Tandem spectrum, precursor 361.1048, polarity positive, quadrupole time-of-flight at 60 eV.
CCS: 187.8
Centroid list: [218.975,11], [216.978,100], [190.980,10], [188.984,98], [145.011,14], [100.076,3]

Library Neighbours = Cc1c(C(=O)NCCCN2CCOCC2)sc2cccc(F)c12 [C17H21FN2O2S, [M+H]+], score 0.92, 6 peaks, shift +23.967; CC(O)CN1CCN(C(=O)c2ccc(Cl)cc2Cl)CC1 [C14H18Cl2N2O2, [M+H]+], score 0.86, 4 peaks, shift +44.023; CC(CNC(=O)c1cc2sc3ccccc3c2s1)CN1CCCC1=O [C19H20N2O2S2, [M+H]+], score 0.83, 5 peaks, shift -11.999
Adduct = [M+H]+
Neutral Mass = 360.0966
Candidate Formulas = C10H22ClFN6OS2 (+1.7 ppm), C18H20N2O2S2 (+2.5 ppm), C9H17F5N2O7 (+5.4 ppm), C18H12F4N4 (-6.3 ppm), C19H17FO6 (-9.4 ppm); 122 CHNOPSFCl formulas within 10 ppm
Formula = C18H20N2O2S2
Precursor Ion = C18H21N2O2S2+
Groups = amide, tertiary amine, benzene ring, morpholine, thiophene
Smiles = O=C(NCCCN1CCOCC1)c1cc2sc3ccccc3c2s1
